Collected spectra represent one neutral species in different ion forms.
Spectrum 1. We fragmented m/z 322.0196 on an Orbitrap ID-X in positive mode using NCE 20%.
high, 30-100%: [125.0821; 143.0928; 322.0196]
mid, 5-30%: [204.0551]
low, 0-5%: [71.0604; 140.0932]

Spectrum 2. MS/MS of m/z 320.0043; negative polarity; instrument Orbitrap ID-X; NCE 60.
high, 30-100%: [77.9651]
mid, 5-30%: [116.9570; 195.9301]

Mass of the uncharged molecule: 321.0123 from 322.0196 as [M+H]+, 321.0116 from 320.0043 as [M-H]-.
1. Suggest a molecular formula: C9H12ClN5O2S2
2. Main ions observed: from the [M-H]- precursor, 195.9301 C4H3ClNO2S2-, 116.9570 C4H2ClS-, 77.9651 NO2S-
3. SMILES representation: CN(C)c1n[nH]c(CNS(=O)(=O)c2sccc2Cl)n1
